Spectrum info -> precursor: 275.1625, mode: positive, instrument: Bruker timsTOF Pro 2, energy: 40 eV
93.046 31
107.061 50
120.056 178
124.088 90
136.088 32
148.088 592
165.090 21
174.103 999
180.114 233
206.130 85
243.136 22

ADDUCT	[M+H]+
FORMULA	C13H18N6O
FRAGMENTS	180.114 C9H14N3O+; 174.103 C10H12N3+; 148.088 C8H10N3+
RDBE	8
GROUPS	methoxy, pyrrolidine, pyrimidine
SMILES	COC1CC(c2ncn[nH]2)N(c2ncc(C)c(C)n2)C1
